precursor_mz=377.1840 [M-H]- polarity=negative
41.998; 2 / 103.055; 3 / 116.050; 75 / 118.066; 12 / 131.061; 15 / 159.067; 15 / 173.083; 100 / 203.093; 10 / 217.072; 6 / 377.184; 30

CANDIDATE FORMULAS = C11H23F5N8O (-0.6 ppm), C19H22N8O (-1.0 ppm), C18H32ClFN2OS (+1.3 ppm), C18H26N4O5 (+2.5 ppm), C15H30ClF3N2O3 (+4.2 ppm); 30 CHNOPSFCl formulas within 5 ppm
FORMULA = C19H22N8O
FRAGMENTS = 203.093 C10H11N4O-; 173.083 C9H9N4-; 159.067 C8H7N4-; 131.061 C8H7N2-
DIAGNOSTIC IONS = 41.998 = cyanate
GROUPS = amide, benzene ring, piperidine
SMILES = Cc1ccc(-c2nnn(CC(=O)NC3CCCN(c4cccnn4)C3)n2)cc1
INSTRUMENT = Orbitrap ID-X, MSn scans merged into one pseudo-MS2
COLLISION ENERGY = NCE 20/30/40/60 merged
